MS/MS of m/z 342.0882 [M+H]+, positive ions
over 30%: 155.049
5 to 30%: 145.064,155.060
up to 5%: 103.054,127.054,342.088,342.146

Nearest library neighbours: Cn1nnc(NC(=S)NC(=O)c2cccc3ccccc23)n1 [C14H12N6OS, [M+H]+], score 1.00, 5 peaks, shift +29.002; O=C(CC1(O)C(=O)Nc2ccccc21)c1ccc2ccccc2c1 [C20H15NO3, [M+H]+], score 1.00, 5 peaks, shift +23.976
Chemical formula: C19H16ClNO3
Can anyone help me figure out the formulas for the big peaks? 155.049 C11H7O+
Index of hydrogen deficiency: 12
Tentative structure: COc1cc(OC)c(NC(=O)c2cccc3ccccc23)cc1Cl
Compound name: N-(5-chloro-2,4-dimethoxyphenyl)-1-naphthamide
Which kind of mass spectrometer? Orbitrap ID-X
Collision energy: stepped or merged NCE 20/30/60
